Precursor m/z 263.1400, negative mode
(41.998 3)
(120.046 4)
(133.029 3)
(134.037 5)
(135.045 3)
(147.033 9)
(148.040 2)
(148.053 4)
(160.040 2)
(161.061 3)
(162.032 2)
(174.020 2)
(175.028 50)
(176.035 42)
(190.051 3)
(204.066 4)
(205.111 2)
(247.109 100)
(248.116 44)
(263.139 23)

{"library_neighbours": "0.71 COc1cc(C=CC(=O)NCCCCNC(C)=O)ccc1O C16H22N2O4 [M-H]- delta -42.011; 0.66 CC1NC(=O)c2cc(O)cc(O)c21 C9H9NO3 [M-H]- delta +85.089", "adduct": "[M-H]-", "neutral_mass": "264.1474", "formula": "C14H20N2O3", "fragments": "248.116 C13H16N2O3-, 247.109 C13H15N2O3-, 204.066 C11H10NO3-, 176.035 C9H6NO3-, 175.028 C9H5NO3-, 148.053 C9H8O2-, 147.033 C8H5NO2-, 134.037 C8H6O2-", "np_class": "Alkaloids / Ornithine alkaloids / Polyamines", "smiles": "COc1cc(C=CC(=O)NCCCCN)ccc1O", "name": "Feruloylputrescine", "main_family": "Solanaceae", "instrument": "Orbitrap ID-X, MSn scans merged into one pseudo-MS2", "collision_energy": "stepped or merged NCE 20/30/40/60"}
